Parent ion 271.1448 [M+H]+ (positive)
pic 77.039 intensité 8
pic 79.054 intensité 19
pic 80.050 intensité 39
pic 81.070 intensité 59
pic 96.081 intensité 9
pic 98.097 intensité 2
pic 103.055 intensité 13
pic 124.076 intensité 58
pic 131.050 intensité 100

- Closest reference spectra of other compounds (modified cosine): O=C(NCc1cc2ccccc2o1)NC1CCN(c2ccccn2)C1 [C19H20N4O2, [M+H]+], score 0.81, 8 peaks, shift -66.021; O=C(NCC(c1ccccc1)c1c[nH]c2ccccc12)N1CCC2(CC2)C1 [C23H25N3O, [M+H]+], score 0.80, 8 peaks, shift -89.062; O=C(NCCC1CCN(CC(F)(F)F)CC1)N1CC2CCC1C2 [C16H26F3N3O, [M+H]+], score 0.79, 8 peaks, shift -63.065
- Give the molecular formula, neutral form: C16H18N2O2
- MS2 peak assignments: 131.050 C9H7O+, 124.076 C7H10NO+, 81.070 C6H9+
- Loss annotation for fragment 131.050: C7H12N2O
- Identify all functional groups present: urea; benzene ring; piperidine; pyrrolidine; furan
- Structure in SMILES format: O=C(NCc1coc2ccccc12)N1CC2CCC1C2
- Name: N-[(1-benzofuran-3-yl)methyl]-2-azabicyclo[2.2.1]heptane-2-carboxamide
- Instrument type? Bruker timsTOF Pro 2
- Collision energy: 40 eV
- Collision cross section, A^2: 162.9
